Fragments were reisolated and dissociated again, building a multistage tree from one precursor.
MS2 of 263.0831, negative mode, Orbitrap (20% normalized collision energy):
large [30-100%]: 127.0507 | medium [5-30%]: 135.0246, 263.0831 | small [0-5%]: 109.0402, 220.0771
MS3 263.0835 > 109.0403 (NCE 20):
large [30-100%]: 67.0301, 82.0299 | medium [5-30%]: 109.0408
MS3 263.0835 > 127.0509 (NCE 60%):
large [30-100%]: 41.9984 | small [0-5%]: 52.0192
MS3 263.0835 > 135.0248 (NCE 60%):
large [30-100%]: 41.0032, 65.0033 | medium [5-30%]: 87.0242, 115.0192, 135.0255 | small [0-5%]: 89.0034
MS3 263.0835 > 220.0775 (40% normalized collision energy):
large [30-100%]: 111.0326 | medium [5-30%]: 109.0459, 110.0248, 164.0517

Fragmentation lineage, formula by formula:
C13H12FN2O3- -(C8H7FO2)-> C5H5N2O-
C13H12FN2O3- -(C8H5FO)-> C5H7N2O2-
C13H12FN2O3- -(C5H8N2O2)-> C8H4FO-
C13H12FN2O3- -(CHNO)-> C12H11FNO2-
How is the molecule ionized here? [M-H]-
What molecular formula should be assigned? C13H13FN2O3
Give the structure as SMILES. O=C1CCC(NC(=O)Cc2ccc(F)cc2)C(=O)N1
